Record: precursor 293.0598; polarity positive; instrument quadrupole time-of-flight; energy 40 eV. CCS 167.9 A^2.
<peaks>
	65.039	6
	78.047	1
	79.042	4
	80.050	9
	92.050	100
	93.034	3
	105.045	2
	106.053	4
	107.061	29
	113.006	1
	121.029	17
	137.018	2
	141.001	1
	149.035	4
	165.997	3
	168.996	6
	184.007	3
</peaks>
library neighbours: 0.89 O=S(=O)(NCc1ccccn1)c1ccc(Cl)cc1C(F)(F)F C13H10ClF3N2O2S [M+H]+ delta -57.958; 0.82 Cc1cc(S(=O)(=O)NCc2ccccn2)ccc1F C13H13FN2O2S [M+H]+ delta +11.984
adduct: [M+H]+
formula: C13H12N2O4S
fragments: 121.029 C7H5O2+; 107.061 C6H7N2+; 92.050 C6H6N+
name: 4-{[(pyridin-2-yl)methyl]sulfamoyl}benzoic acid
smiles: O=C(O)c1ccc(S(=O)(=O)NCc2ccccn2)cc1
